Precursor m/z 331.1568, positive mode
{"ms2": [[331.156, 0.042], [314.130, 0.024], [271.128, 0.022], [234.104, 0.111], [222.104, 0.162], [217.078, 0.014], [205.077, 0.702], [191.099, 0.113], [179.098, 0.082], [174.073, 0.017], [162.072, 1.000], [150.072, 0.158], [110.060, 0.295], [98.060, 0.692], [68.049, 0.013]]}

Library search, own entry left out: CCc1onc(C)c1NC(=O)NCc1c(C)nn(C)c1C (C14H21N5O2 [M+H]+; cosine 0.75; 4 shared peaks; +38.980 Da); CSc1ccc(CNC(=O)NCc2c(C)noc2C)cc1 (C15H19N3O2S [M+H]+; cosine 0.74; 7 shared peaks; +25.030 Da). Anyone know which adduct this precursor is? [M+H]+. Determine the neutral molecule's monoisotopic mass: 330.1492. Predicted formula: C17H19FN4O2. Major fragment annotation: 234.104 C12H13FN3O+, 222.104 C11H13FN3O+, 205.077 C11H10FN2O+, 179.098 C10H12FN2+, 162.072 C10H9FN+, 150.072 C9H9FN+, 110.060 C6H8NO+, 98.060 C5H8NO+. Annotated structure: o1nc(C)c(CNC(=O)NCCc2c[nH]c3cc(F)ccc23)c1C. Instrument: Bruker timsTOF Pro 2. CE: 20 eV. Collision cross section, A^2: 165.9.
